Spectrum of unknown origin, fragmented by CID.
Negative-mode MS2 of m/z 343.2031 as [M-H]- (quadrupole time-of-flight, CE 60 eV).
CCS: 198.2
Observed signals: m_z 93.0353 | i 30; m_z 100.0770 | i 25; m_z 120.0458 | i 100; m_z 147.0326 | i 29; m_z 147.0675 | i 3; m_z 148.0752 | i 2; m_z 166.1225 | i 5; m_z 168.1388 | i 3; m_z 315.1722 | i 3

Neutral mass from [M-H]-: 343.2031 + 1.0073 = 344.2104 Da.
formula_candidates=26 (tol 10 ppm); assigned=C20H28N2O3; error=+1.1 ppm; rdbe=8
Working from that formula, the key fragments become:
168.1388 C10H18NO-, loss of C10H9NO2
166.1225 C10H16NO-, loss of C10H11NO2
147.0326 C8H5NO2-, loss of C12H22NO
120.0458 C7H6NO-, loss of C13H21NO2
100.0770 C5H10NO-, loss of C15H17NO2
93.0353 C6H5O-, loss of C14H22N2O2
Assign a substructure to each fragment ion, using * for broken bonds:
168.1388 *C1CCN(C(=O)C(C)(C)C)CC1
166.1225 *C1CCN(C(=O)C(C)(C)C)CC1
100.0770 *N(*)C(=O)C(C)(C)C
Verdict: N-(3,4-dihydro-2H-1-benzopyran-6-yl)-1-(2,2-dimethylpropanoyl)piperidine-4-carboxamide, formula C20H28N2O3, SMILES CC(C)(C)C(=O)N1CCC(C(=O)Nc2ccc3c(c2)CCCO3)CC1.
